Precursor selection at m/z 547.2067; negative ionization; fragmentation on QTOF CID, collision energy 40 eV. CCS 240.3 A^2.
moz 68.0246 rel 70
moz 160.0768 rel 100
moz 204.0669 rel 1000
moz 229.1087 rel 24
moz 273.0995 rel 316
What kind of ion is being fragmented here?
[2M-H]-
Best-fit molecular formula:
C13H14N4O3
Can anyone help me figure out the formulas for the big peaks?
273.0995 C13H13N4O3-; 204.0669 C11H10NO3-; 160.0768 C10H10NO-
Key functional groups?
carboxylic acid; amide; benzene ring
Inferred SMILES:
O=C(CCn1cncn1)NCc1cccc(C(=O)O)c1
